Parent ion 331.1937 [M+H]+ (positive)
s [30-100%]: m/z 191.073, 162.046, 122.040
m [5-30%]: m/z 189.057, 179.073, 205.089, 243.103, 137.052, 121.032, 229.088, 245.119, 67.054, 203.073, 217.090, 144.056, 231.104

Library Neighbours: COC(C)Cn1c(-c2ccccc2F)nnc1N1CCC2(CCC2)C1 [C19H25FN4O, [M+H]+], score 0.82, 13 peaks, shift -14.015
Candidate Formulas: C18H23FN4O (+2.5 ppm), C10H22N10O3 (-3.7 ppm), C21H22N4 (+6.0 ppm), C11H20F2N10 (+7.2 ppm); 29 CHNOPSFCl formulas within 10 ppm
Formula: C18H23FN4O
Precursor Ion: C18H24FN4O+
Fragments: 245.119 C13H14FN4+; 243.103 C13H12FN4+; 229.088 C12H10FN4+; 205.089 C10H10FN4+; 191.073 C9H8FN4+; 189.057 C9H6FN4+; 162.046 C8H5FN3+; 67.054 C5H7+
Smiles: COCCn1c(-c2ccccc2F)nnc1N1CCCC2(CC2)C1
Instrument: Bruker timsTOF Pro 2
Collision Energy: 60 eV
Ccs: 174.6
